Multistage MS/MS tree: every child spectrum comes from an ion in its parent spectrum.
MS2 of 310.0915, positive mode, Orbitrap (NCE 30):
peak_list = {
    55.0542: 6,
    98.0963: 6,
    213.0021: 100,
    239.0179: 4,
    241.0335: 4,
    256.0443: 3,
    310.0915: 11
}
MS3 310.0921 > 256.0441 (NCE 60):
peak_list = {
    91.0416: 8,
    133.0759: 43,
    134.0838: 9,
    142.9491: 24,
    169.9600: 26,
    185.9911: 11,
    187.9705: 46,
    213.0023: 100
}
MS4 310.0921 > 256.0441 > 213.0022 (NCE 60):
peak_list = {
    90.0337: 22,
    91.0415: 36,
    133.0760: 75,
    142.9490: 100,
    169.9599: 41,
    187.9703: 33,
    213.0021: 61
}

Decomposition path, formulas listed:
C14H21BrN3+ -(C4H6)-> C10H15BrN3+ -(C2H5N)-> C8H10BrN2+
1. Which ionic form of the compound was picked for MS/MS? [M+H]+
2. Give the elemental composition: C14H20BrN3
3. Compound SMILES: Cc1nc(N2CCN(CC3CC3)CC2)ccc1Br
